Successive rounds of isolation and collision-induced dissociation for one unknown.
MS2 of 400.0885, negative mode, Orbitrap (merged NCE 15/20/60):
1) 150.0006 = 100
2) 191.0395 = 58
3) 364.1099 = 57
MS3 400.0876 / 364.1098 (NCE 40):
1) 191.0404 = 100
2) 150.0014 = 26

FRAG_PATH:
C20H19ClN3O2S-, minus ClH gives C20H18N3O2S-
Question: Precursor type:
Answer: [M+Cl]-
Question: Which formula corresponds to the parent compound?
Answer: C20H19N3O2S
Question: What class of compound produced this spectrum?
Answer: Anilides
Question: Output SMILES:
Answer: c1cccc(C)c1-c1nnc(CSc2ccc(NC(=O)C3CC3)cc2)o1
Question: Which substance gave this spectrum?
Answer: N-[4-({[5-(2-METHYLPHENYL)-1,3,4-OXADIAZOL-2-YL]METHYL}SULFANYL)PHENYL]CYCLOPROPANECARBOXAMIDE
